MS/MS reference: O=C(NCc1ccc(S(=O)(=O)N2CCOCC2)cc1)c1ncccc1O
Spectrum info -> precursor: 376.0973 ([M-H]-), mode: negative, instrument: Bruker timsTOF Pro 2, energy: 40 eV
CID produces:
94.0293	21	C5H4NO-
122.0240	35	C6H4NO2-
124.0402	42	C6H6NO2-
149.0370	30	C7H5N2O2-
207.0564	32	C13H7N2O-
208.0639	209
224.0559	52
224.0622	25
226.0746	999
376.0965	202	C17H18N3O5S-
CCS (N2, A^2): 249.0
